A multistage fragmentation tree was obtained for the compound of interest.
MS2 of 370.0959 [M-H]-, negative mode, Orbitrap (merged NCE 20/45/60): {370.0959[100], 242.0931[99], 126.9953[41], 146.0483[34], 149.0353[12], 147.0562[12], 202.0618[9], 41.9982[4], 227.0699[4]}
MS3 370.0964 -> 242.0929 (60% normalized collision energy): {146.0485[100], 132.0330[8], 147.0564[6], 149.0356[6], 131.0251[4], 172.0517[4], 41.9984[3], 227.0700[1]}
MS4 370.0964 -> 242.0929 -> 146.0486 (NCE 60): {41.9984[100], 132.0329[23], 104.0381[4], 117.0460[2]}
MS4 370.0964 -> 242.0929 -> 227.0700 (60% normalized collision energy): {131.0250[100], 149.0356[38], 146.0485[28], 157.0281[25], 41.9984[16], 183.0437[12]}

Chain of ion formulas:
C19H17ClN3O3- -(C6H5ClO)-> C13H12N3O2- -(C5H6NO)-> C8H6N2O-
C19H17ClN3O3- -(C6H5ClO)-> C13H12N3O2- -(CH3)-> C12H9N3O2-
- Which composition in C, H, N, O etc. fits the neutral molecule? C19H18ClN3O3
- Structure, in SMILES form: Cn1c(=O)[nH]c2cc(C(=O)N3CCC(Oc4ccccc4Cl)C3)ccc21
